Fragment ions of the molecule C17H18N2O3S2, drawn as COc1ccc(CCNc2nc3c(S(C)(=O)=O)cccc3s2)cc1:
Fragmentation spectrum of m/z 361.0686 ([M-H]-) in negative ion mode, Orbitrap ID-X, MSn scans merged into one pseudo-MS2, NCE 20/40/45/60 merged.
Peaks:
361.068 100
271.992 9
240.003 25
226.995 68
161.018 5
149.018 8
148.010 10
134.007 4
119.050 8
106.996 11
78.986 8
63.962 5
